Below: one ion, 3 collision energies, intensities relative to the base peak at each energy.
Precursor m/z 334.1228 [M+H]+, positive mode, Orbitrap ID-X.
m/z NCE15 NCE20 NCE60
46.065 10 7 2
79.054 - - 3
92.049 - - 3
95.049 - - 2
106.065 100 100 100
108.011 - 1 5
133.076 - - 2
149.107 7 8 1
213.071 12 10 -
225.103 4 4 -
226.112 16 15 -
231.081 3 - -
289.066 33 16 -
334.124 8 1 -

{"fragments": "289.066 C14H13N2O3S+; 226.112 C14H14N2O+; 213.071 C9H13N2O2S+; 106.065 C7H8N+; 46.065 C2H8N+", "formula": "C16H19N3O3S", "smiles": "CN(C)S(=O)(=O)N(CC(=O)Nc1ccccc1)c1ccccc1", "name": "2-{[(dimethylamino)sulfonyl]anilino}-N-phenylacetamide"}
